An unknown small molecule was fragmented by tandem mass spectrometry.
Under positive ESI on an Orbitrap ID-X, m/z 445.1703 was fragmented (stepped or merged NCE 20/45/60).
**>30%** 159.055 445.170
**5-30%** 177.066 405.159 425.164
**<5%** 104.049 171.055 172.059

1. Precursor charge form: [M+H]+
2. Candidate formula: C20H19F3N8O
3. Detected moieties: amide; aniline nitrogen; benzene ring; pyrazole; trifluoromethyl
4. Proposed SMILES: Cn1nc(C(=O)N2CCCN(c3ccc4nnc(C(F)(F)F)n4n3)CC2)c2ccccc21
